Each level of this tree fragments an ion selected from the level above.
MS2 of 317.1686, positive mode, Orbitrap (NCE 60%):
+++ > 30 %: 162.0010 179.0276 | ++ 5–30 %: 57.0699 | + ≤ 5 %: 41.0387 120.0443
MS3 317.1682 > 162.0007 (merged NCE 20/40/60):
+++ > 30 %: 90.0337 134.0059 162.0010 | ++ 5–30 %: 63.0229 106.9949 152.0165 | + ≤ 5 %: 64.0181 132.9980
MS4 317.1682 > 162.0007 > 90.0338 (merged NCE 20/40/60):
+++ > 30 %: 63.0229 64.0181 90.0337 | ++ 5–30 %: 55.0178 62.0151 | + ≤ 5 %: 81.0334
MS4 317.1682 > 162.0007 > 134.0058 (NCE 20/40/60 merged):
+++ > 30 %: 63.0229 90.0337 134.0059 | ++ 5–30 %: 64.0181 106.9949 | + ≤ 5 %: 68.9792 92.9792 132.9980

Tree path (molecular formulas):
C18H25N2OS+ -(C10H21N)-> C8H4NOS+ -(CO)-> C7H4NS+
1. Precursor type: [M+H]+
2. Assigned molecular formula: C18H24N2OS
3. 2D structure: CCCCSc1nc2ccccc2c(=O)n1C1CCCCC1
